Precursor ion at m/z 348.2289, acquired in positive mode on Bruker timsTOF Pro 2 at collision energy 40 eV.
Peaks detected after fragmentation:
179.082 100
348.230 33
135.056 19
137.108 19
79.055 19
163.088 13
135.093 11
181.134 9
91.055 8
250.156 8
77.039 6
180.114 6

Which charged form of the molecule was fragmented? [M+H]+. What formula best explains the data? C19H29N3O3. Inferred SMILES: CCn1nc2c(c1C(=O)NC1CC3(CC(CO)C3)C1)CC(C)OC2C.
